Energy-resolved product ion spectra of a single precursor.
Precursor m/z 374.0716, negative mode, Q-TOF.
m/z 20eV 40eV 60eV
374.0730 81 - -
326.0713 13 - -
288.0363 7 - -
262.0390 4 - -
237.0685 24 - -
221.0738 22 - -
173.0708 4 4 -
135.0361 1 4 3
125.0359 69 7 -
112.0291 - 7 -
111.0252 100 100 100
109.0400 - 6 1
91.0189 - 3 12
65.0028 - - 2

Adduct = [M-H]-
Fragments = 111.0252 C6H4FO-; 91.0189 C6H3O-
Formula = C18H15ClFN3O3
Smiles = CCC(Oc1ccccc1F)C(=O)Nc1nonc1-c1ccc(Cl)cc1
